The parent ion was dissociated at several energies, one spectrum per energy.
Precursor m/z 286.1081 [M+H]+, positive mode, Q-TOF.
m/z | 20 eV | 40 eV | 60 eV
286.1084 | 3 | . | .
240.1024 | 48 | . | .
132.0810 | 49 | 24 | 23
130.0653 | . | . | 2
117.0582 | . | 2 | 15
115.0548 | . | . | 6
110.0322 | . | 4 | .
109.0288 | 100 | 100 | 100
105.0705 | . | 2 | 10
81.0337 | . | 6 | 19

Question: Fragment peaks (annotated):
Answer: 240.1024 C15H14NO2+; 132.0810 C9H10N+; 117.0582 C8H7N+; 109.0288 C6H5O2+; 105.0705 C8H9+; 81.0337 C5H5O+
Question: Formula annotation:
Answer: C16H15NO4
Question: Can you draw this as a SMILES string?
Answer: O=C(c1coc(C)c1)N1CCc2ccccc2C1C(=O)O
